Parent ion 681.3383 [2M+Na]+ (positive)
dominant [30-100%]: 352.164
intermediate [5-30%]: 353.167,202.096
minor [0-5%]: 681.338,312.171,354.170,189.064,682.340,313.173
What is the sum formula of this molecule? C18H23N3O3. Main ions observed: 352.164 C18H23N3NaO3+, 312.171 C18H22N3O2+, 202.096 C9H13N3NaO+. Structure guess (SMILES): COc1ccc(C(CO)N(C)C(=O)c2cc3n(n2)CCCC3)cc1. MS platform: Bruker timsTOF Pro 2. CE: 20/40/60 eV combined. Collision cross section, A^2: 273.8.
